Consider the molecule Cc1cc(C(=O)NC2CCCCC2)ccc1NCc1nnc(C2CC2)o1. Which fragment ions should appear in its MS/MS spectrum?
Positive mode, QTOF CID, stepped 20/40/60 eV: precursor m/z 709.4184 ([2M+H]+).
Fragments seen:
{355.214 ... 100 C20H27N4O2+ | 245.166 ... 35 C15H21N2O+ | 256.109 ... 22 C14H14N3O2+ | 163.087 ... 3 C9H11N2O+ | 111.056 ... 2 C5H7N2O+}
Ion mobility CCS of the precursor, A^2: 267.8
